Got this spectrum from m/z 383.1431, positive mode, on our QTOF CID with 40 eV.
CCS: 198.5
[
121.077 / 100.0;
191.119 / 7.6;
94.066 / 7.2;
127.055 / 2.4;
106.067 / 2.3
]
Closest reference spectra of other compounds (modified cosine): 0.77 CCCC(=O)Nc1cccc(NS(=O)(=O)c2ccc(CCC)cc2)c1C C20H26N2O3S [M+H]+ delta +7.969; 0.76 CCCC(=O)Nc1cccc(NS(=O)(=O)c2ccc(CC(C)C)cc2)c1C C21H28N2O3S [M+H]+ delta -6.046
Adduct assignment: [M+H]+
Identify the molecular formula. C21H22N2O3S
Formula, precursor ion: C21H23N2O3S+
Label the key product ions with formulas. 191.119 C11H15N2O+, 121.077 C7H9N2+
Name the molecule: N-[2-methyl-3-(naphthalene-2-sulfonamido)phenyl]butanamide
What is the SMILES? CCCC(=O)Nc1cccc(NS(=O)(=O)c2ccc3ccccc3c2)c1C
